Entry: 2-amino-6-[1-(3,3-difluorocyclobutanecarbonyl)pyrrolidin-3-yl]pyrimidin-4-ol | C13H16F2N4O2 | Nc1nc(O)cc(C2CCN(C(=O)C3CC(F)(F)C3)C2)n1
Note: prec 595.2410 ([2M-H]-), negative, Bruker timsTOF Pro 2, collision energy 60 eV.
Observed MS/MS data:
137.072/10 (C7H9N2O-)
179.094/83 (C8H11N4O-)
254.111/4 (C12H14F2N3O-)
255.095/26
277.110/10 (C13H14FN4O2-)
280.091/2 (C13H12F2N3O2-)
297.117/100 (C13H15F2N4O2-)
